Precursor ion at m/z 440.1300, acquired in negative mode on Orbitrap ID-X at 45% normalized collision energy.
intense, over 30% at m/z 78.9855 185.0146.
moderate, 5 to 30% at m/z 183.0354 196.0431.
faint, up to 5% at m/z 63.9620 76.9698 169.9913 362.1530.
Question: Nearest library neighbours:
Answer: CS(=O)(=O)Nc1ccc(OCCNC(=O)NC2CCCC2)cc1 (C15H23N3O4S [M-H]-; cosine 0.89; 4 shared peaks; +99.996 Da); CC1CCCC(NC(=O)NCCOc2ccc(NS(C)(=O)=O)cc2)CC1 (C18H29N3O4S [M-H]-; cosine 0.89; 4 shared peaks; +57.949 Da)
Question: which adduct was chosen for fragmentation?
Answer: [M-H]-
Question: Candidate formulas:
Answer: C14H28ClN7O3S2 (-2.5 ppm), C13H25F5N5O2PS (-3.2 ppm), C19H27N3O5S2 (-4.4 ppm), C17H21F2N7O3S (-5.0 ppm); 113 CHNOPSFCl formulas within 5 ppm
Question: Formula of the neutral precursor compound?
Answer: C19H27N3O5S2
Question: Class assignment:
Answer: Sulfanilides
Question: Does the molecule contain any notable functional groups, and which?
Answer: tertiary amine, aniline nitrogen, sulfonamide, benzene ring
Question: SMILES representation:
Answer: CN(CCOc1ccc(NS(C)(=O)=O)cc1)CCc1ccc(NS(C)(=O)=O)cc1
Question: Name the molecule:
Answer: Dofetilide
